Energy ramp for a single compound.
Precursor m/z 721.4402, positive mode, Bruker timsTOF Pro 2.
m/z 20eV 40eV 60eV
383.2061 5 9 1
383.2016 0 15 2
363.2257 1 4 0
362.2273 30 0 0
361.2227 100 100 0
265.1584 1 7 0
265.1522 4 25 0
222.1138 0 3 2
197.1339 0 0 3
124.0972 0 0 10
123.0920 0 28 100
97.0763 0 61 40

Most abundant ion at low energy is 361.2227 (C19H29N4O3+); at high energy it is 123.0920 (C7H11N2+).
What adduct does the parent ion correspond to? [2M+H]+. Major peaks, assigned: 361.2227 C19H29N4O3+, 123.0920 C7H11N2+, 97.0763 C5H9N2+. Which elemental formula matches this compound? C19H28N4O3. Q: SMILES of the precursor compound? COc1ccc(CCCNC(=O)NC(C)c2cnn(C)c2C)cc1OC.
